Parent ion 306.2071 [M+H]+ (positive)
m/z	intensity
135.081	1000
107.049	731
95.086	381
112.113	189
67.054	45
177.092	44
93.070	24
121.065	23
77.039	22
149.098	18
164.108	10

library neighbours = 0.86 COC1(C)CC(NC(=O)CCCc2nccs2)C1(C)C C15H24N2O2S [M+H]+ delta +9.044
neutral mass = 305.1991
formula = C18H27NO3
fragments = 135.081 C9H11O+, 107.049 C7H7O+, 95.086 C7H11+
diagnostic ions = 107.049 = hydroxybenzyl; 77.039 = phenyl
smiles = O=C(CCc1ccc(OCC)cc1)NCC1CCCC(O)C1
instrument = Bruker timsTOF Pro 2
collision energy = 40 eV
ccs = 175.0
